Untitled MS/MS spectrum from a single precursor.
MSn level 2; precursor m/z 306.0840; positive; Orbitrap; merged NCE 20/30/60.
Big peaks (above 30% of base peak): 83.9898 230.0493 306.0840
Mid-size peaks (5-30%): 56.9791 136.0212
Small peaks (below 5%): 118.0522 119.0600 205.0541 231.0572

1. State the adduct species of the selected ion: [M+H]+
2. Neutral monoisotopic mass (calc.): 305.0769
3. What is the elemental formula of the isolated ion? C13H16N5S2+
4. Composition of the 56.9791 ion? C2HS+
5. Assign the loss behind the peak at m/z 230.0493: C3H8S
6. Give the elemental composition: C13H15N5S2
7. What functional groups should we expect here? thioether; pyridine
8. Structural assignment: CCCSCc1nnc2sc(-c3ccc(C)nc3)nn12
